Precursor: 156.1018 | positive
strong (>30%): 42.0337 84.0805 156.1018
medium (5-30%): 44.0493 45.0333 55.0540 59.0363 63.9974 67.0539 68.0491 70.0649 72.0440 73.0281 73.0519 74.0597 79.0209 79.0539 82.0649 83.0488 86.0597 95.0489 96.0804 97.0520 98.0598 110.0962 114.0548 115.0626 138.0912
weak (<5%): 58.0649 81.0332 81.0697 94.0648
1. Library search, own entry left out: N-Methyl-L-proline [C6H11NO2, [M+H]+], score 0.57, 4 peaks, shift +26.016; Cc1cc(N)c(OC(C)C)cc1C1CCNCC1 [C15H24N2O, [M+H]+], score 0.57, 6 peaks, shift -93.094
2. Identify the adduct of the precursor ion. [M+H]+
3. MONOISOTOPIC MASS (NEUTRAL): 155.0946
4. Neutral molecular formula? C8H13NO2
5. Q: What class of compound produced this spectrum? Morpholines
6. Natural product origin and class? Alkaloids > Ornithine alkaloids > Tropane alkaloids
7. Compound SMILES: O1C2C1C1CC(O)CC2N1C
8. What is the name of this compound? Scopine
9. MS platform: Orbitrap ID-X
10. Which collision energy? NCE 45%
